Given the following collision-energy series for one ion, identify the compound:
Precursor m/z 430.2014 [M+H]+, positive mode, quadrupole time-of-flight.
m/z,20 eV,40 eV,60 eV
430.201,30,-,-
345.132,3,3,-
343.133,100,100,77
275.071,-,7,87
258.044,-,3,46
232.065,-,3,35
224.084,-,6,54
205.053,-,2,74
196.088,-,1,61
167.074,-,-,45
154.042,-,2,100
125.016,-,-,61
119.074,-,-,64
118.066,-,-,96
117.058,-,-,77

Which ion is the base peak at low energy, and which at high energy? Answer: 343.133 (C18H20ClN4O+) and 154.042 (C8H9ClN+), respectively.
FRAGMENTS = 343.133 C18H20ClN4O+, 275.071 C13H12ClN4O+, 258.044 C13H9ClN3O+, 232.065 C12H11ClN3+, 224.084 C12H15ClNO+, 205.053 C11H10ClN2+, 196.088 C12H10N3+, 154.042 C8H9ClN+
FORMULA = C22H28ClN5O2
SMILES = O=C(NC1CCCC1)c1ccc(NCC(c2ccccc2Cl)N2CCOCC2)nn1
